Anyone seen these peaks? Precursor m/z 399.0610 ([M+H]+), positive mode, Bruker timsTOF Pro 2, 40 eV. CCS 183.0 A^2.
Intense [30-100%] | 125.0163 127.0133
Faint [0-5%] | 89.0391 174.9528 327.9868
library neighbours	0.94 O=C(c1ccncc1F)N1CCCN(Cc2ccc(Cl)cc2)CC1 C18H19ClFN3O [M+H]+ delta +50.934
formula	C17H19ClN2O3S2
groups	amide; sulfonamide; benzene ring; pyrrolidine; thiophene; aryl chloride
smiles	CN(Cc1ccccc1Cl)C(=O)c1sccc1S(=O)(=O)N1CCCC1
